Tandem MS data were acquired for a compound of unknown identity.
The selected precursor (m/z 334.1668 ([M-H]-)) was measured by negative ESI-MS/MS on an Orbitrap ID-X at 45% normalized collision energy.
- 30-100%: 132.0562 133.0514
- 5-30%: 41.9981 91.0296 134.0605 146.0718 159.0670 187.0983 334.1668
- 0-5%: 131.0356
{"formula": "C19H21N5O", "smiles": "Cc1ccc(C(=O)N2CCC(Nc3ncnn4cccc34)CC2)cc1"}
